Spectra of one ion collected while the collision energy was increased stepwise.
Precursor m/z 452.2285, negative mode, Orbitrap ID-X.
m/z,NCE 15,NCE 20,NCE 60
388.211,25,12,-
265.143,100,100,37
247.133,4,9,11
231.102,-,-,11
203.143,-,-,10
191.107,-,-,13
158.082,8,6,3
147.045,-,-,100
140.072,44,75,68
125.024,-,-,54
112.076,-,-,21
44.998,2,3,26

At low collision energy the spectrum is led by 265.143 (C15H21O4-); at high energy, 147.045 (C9H7O2-) takes over.
Precursor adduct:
[M+HCOO]-
What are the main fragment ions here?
265.143 C15H21O4-; 247.133 C15H19O3-; 231.102 C14H15O3-; 191.107 C12H15O2-; 147.045 C9H7O2-; 140.072 C7H10NO2-; 125.024 C6H5O3-; 112.076 C6H10NO-
Neutral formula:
C22H33NO6
To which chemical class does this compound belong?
Organoheterocyclic compounds / Naphthofurans
Canonical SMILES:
CC(=O)NC(C(=O)OC1CCC(C)(C)C2CC=C3C(=O)OCC3(O)C12C)C(C)C
Identified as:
Berkedrimane B
Natural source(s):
Penicillium solitum
